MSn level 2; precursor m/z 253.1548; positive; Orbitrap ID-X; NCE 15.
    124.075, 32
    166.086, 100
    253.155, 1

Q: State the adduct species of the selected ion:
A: [M+H]+
Q: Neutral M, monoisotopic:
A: 252.1474
Q: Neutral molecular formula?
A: C13H20N2O3
Q: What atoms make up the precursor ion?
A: C13H21N2O3+
Q: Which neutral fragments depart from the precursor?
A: C4H9NO (morpholine) to 166.086
Q: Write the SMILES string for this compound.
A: CC(=O)NCC(c1ccc(C)o1)N1CCOCC1
